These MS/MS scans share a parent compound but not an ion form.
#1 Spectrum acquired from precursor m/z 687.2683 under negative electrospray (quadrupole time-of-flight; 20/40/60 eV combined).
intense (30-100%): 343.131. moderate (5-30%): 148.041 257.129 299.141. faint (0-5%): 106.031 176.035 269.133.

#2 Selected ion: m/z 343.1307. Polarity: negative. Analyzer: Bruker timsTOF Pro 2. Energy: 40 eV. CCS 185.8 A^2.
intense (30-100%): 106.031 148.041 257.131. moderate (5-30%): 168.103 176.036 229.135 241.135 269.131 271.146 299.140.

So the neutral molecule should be 344.1378 from 687.2683 as [2M-H]-, 344.1380 from 343.1307 as [M-H]-.
1. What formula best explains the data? C18H20N2O5
2. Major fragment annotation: from the [M-H]- precursor, 271.146 C16H19N2O2-, 257.131 C15H17N2O2-, 229.135 C14H17N2O-, 148.041 C8H6NO2-, 106.031 C6H4NO-
3. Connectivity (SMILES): C12CCCCC1CC(C(=O)O)N2C(=O)c1ccc2c(c1)OCC(=O)N2
